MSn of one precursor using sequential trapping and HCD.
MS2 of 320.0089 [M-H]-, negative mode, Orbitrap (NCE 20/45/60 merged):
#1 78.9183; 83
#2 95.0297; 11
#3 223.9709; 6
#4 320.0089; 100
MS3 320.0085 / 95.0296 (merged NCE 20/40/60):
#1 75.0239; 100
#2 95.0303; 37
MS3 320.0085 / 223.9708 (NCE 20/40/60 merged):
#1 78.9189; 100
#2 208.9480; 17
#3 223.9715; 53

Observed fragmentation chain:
C15H12BrFNO-, minus C9H8BrNO gives C6H4F-
C15H12BrFNO-, minus C6H5F gives C9H7BrNO-
Formula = C15H13BrFNO
Smiles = CC(NC(=O)c1ccc(F)cc1)c1ccc(Br)cc1
